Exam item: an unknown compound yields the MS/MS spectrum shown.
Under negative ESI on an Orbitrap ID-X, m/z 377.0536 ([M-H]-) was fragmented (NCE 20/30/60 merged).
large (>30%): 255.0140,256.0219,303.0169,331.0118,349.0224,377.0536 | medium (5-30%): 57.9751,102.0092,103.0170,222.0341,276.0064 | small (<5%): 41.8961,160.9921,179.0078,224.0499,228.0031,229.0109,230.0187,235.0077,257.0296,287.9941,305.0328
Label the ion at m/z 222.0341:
C9H8N3O2S-
What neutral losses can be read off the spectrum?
C2H4 (ethylene) to 349.0224, C2H6O (ethanol) to 331.0118, C3H6O2 (C3H6O2 (methyl acetate or propionic acid)) to 303.0169
What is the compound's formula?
C16H15FN4O2S2
2D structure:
CCOC(=O)c1sc2nc(SC)nc(Nc3ccc(F)cc3)c2c1N
Identity:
ethyl 5-amino-4-(4-fluoroanilino)-2-(methylsulfanyl)thieno[2,3-d]pyrimidine-6-carboxylate
